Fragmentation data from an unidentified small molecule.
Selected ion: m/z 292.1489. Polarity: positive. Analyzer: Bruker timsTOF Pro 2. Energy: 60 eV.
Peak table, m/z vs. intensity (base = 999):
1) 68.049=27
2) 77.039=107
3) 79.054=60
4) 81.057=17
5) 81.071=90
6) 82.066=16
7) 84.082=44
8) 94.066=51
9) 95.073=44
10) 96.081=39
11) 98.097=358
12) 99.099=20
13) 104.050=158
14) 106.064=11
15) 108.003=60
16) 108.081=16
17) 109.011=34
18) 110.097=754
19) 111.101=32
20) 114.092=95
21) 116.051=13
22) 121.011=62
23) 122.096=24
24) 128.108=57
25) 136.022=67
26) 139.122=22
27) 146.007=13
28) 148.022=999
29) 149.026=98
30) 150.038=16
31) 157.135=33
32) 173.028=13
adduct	[M+H]+
precursor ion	C15H22N3OS+
diagnostic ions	84.082 = tetrahydropyridinium (piperidine type), 77.039 = phenyl
formula	C15H21N3OS
smiles	NCCC1(O)CCN(Cc2nc3ccccc3s2)CC1
